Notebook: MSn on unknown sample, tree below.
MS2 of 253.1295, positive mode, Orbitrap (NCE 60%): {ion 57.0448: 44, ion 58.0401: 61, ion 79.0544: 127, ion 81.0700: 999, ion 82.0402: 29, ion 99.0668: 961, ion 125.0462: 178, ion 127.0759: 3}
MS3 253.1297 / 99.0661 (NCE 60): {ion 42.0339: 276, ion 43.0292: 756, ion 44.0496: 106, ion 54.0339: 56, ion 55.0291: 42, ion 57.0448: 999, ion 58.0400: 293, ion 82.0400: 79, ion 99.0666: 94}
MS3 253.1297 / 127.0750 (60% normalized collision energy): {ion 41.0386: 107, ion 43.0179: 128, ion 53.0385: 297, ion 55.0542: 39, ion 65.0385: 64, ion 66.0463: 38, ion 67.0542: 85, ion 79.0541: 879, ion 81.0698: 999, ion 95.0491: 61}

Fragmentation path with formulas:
C11H17N4O3+, minus C8H10O3 gives C3H7N4+
C11H17N4O3+, minus C4H6N4O gives C7H11O2+
- Adduct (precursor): [M+H]+
- Chemical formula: C11H16N4O3
- Enter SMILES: C(=O)(Nc1n[nH]c(C)n1)C1CCCC(C(=O)O)C1
